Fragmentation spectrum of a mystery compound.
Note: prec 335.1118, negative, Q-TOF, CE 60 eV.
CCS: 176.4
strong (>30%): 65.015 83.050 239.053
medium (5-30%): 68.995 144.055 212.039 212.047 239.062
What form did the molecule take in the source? [M-H]-
Top-ranked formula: C16H15F3N4O
What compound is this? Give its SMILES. OC12CCN(c3cc(C(F)(F)F)nc(-c4ccncc4)n3)CC1C2
